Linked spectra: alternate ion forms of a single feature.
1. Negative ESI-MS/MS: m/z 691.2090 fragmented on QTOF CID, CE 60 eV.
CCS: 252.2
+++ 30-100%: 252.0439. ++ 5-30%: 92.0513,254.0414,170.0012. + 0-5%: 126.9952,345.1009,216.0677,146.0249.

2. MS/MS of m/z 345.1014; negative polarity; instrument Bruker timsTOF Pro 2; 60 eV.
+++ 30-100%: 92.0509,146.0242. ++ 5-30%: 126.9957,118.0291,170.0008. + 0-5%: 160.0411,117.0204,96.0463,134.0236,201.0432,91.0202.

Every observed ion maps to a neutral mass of 346.1081 from 691.2090 as [2M-H]-, 346.1087 from 345.1014 as [M-H]-.
Assigned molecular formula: C18H19ClN2O3. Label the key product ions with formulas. from the [2M-H]- precursor, 252.0439 C12H11ClNO3-, 170.0012 C7H5ClNO2-, 92.0513 C6H6N-. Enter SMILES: O=C(c1cc(O)ccc1Cl)N1CCC(O)(Cc2ccncc2)CC1. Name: 1-(2-chloro-5-hydroxybenzoyl)-4-[(pyridin-4-yl)methyl]piperidin-4-ol.
